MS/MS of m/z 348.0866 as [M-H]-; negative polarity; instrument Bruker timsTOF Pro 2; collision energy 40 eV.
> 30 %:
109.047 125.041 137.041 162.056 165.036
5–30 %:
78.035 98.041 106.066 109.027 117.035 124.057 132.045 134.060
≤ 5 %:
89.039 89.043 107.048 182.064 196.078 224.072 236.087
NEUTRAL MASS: 349.0937
PRECURSOR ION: C15H14F4NO4-
FORMULA: C15H15F4NO4
GROUPS: carboxylic acid; amide; benzene ring; pyrrolidine; trifluoromethyl; aryl fluoride
NAME: 1-[2-(2-fluoro-5-methylphenoxy)acetyl]-3-(trifluoromethyl)pyrrolidine-3-carboxylic acid
SMILES: Cc1ccc(F)c(OCC(=O)N2CCC(C(=O)O)(C(F)(F)F)C2)c1
